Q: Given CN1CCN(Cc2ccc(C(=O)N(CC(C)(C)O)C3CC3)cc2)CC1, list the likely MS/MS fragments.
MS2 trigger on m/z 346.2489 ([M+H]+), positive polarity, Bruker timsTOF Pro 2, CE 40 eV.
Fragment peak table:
strong (>30%): 200.144 [C14H18N+] 183.117 168.094 157.089 [C11H11N+] 144.081 [C10H10N+] 131.086 [C10H11+] 105.070 91.055 [C7H7+] 72.081 [C4H10N+]
medium (5-30%): 185.120 [C13H15N+] 157.065 [C11H9O+] 145.089 [C10H11N+] 133.101 129.071 [C10H9+] 117.070 [C9H9+] 99.092 [C5H11N2+]
Collision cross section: 195.8
